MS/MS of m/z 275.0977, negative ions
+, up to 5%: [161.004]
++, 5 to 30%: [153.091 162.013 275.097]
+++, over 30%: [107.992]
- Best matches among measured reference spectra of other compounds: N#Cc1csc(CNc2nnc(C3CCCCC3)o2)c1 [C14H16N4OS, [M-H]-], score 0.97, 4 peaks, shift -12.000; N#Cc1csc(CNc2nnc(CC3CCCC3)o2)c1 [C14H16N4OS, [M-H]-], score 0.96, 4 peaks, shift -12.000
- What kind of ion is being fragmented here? [M-H]-
- Which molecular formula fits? C13H16N4OS
- Which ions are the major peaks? 162.013 C7H4N3S-, 153.091 C7H11N3O-, 107.992 C5H2NS-
- Functional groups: nitrile, thiophene
- Annotated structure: CC(C)(C)Cc1nnc(NCc2cc(C#N)cs2)o1
- Compound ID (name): 5-({[5-(2,2-dimethylpropyl)-1,3,4-oxadiazol-2-yl]amino}methyl)thiophene-3-carbonitrile
- Which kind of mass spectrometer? Bruker timsTOF Pro 2
- CE: stepped 20/40/60 eV
- CCS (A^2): 172.3
